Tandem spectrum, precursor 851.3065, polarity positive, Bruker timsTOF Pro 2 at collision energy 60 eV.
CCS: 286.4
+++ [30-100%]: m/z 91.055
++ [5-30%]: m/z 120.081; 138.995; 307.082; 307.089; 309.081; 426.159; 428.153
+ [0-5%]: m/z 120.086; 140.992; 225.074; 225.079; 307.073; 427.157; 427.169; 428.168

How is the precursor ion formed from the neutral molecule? [2M+H]+. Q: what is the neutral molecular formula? C23H24ClN3O3. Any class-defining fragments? 91.055 = benzyl/tropylium. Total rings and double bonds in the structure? 13. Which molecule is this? 1-benzyl-4-[4-(2-chlorobenzoyl)piperazine-1-carbonyl]pyrrolidin-2-one. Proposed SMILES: O=C1CC(C(=O)N2CCN(C(=O)c3ccccc3Cl)CC2)CN1Cc1ccccc1.
